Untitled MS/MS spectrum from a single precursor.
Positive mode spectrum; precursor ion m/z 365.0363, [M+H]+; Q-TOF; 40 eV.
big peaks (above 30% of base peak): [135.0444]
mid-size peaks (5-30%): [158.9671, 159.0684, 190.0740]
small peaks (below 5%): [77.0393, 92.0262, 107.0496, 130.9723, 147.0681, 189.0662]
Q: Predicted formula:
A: C16H13ClN2O4S
Q: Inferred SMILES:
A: COc1ccc(-c2nc(CS(=O)(=O)c3cccc(Cl)c3)no2)cc1
Q: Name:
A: 3-[(3-chlorobenzenesulfonyl)methyl]-5-(4-methoxyphenyl)-1,2,4-oxadiazole
